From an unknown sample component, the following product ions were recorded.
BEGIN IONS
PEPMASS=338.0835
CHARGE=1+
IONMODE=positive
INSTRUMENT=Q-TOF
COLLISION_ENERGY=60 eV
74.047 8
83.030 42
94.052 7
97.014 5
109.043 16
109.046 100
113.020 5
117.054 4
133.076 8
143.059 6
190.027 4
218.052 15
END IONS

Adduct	[M+Na]+
Neutral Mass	315.0941
Precursor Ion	C14H18FNNaO4S+
Fragments	109.046 C7H6F+
Diagnostic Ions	109.046 = fluorobenzyl
Formula	C14H18FNO4S
Rdbe	6
Smiles	O=S(=O)(CC(=O)NCC1CCCO1)Cc1ccc(F)cc1
